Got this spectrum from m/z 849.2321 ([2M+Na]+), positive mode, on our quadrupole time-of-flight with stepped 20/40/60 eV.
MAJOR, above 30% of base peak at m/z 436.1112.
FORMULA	C19H14F3N7O
